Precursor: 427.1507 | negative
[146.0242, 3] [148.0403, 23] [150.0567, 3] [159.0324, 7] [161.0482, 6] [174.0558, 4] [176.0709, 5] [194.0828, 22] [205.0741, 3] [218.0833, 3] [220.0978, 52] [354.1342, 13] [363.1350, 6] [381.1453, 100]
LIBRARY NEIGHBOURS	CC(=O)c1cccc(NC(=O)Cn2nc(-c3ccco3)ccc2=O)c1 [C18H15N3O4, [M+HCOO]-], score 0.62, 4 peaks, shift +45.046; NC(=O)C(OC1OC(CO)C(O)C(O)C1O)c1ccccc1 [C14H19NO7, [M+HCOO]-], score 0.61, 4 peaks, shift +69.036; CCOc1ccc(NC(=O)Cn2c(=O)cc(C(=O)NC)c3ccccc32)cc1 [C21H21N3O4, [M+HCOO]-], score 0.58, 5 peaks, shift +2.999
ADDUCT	[M+HCOO]-
NEUTRAL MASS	382.1529
CANDIDATE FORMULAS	C21H22N2O5 (-1.0 ppm), C15H28Cl2N4O3 (-3.5 ppm), C24H24ClFO (+6.6 ppm), C19H19FN6O2 (-7.5 ppm); 108 CHNOPSFCl formulas within 10 ppm
FORMULA	C21H22N2O5
NEUTRAL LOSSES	CH2O2 (formic acid from the adduct) to 381.1453
GROUPS	amide; alcohol; methoxy; benzene ring
SMILES	COc1ccc(-c2cnc(COc3cccc(C(=O)NCC(C)O)c3)o2)cc1
INSTRUMENT	Bruker timsTOF Pro 2
COLLISION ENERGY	20/40/60 eV combined
CCS	197.7
